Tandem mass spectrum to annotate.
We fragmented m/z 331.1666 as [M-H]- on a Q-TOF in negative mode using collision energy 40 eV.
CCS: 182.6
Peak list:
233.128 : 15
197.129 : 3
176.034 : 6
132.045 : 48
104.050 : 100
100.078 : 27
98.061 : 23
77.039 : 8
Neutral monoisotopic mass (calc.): 332.1736. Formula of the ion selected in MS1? C18H23N2O4-. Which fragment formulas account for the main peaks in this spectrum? 233.128 C13H17N2O2-, 197.129 C10H17N2O2-, 176.034 C9H6NO3-, 132.045 C8H6NO-, 104.050 C7H6N-, 100.078 C5H10NO-, 98.061 C5H8NO-, 77.039 C6H5-. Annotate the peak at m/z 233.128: C13H17N2O2-. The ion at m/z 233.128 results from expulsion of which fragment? C5H6O2. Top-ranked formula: C18H24N2O4. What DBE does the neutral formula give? 8. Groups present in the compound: carboxylic acid; urea; benzene ring; piperidine. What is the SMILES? O=C(O)c1cccc(CNC(=O)N2CCC(OC3CCC3)CC2)c1.
